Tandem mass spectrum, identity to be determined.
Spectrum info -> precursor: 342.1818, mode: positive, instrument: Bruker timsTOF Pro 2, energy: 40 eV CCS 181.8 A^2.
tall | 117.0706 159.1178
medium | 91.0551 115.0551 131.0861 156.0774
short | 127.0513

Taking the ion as [M+H]+, the neutral mass is 342.1818 - 1.0073 = 341.1745 Da.
How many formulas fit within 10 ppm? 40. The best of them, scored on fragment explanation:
C16H24FN3O4 -1.6 ppm, 100%
C19H23N3O3 +1.7 ppm, 100%
C13H24N7O2P +4.7 ppm, 100%
Tie-break: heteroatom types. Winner C19H23N3O3 (+1.7 ppm, RDBE 10); runner-up C16H24FN3O4 needs more element kinds.
Going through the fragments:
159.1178 C12H15+, loss of C7H9N3O3
156.0774 C6H10N3O2+, loss of C13H14O
131.0861 C10H11+, loss of C9H13N3O3
127.0513 C5H7N2O2+, loss of C14H17NO
117.0706 C9H9+, loss of C10H15N3O3
115.0551 C9H7+, loss of C10H17N3O3
91.0551 C7H7+, loss of C12H17N3O3; benzyl/tropylium
Fragment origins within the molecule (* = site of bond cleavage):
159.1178 *C1CCC(C)(C)c2ccccc21
156.0774 *N1CCC2(C1)NC(=O)NC2=O
131.0861 *CC(C)(C)c1ccccc1*
117.0706 *c1ccccc1C(*)(C)C
Best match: 7-(4,4-dimethyl-1,2,3,4-tetrahydronaphthalene-1-carbonyl)-1,3,7-triazaspiro[4.4]nonane-2,4-dione (C19H23N3O3), SMILES CC1(C)CCC(C(=O)N2CCC3(C2)NC(=O)NC3=O)c2ccccc21
